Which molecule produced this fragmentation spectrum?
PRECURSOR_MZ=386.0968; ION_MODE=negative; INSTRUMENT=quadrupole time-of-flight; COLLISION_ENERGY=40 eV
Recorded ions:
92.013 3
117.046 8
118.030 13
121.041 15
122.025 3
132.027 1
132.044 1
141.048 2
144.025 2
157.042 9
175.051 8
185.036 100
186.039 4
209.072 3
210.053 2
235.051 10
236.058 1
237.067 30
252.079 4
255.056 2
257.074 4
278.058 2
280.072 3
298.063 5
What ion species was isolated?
[M+HCOO]-
Top-ranked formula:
C15H14F3N3O3
Deduced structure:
N#Cc1ccccc1OCC(=O)N1CC(C(N)=O)C(C(F)(F)F)C1
